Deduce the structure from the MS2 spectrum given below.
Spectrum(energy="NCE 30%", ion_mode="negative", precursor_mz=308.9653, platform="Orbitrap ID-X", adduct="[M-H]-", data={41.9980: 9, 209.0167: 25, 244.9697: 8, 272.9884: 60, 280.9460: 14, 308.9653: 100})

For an [M-H]- ion, the uncharged species has mass 308.9653 + 1.0073 = 309.9726 Da.
Mass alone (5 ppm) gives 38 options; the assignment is C13H8Cl2N2OS, error -2.8 ppm, RDBE 10.
Observed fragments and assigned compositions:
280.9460 C12H5Cl2NOS-, loss of CH2N
272.9884 C13H6ClN2OS-, loss of hydrogen chloride (ClH)
209.0167 C12H5N2S-, loss of CH2Cl2O
41.9980 CNO-, loss of C12H7Cl2NS; cyanate
Taken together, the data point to O=C1CN=C(c2ccccc2Cl)c2cc(Cl)sc2N1 (C13H8Cl2N2OS).
